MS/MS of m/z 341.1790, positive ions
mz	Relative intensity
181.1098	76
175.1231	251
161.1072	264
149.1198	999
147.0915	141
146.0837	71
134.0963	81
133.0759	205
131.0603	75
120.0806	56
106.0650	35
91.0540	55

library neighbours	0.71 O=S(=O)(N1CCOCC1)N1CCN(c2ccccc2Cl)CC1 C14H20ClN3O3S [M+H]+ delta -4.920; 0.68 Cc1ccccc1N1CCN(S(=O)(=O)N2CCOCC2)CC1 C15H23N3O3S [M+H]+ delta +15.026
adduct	[M+H]+
neutral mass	340.1722
formula	C19H24N4S
smiles	CCN(CC)c1ccc(C=NNC(=S)NCc2ccccc2)cc1
instrument	Orbitrap ID-X
collision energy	NCE 60
